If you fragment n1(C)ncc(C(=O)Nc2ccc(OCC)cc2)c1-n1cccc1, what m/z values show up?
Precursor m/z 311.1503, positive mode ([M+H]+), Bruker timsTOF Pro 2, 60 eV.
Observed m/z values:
#m/z (Th) | int | ion
92.0500 | 858 | C6H6N+
93.0465 | 375 | C5H5N2+
103.0420 | 826 | C7H5N+
104.0497 | 771 | C7H6N+
105.0459 | 409 | 
119.0607 | 857 | 
159.0430 | 343 | 
174.0664 | 1000 | C9H8N3O+
